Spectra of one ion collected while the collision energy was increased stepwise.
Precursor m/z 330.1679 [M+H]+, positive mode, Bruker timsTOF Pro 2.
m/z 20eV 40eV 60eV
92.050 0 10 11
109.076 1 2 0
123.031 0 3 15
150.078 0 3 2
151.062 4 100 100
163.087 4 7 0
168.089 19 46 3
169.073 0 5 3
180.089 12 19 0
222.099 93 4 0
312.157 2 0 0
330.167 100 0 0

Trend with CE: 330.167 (C15H20N7O2+) dominant early, 151.062 (C6H7N4O+) dominant late.
{"fragments": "222.099 C9H12N5O2+, 180.089 C7H10N5O+, 168.089 C6H10N5O+, 151.062 C6H7N4O+, 123.031 C4H3N4O+, 92.050 C6H6N+", "formula": "C15H19N7O2", "smiles": "n1cccc(CNC(=O)CCNC(=O)c2nc3n(n2)CCCN3)c1"}
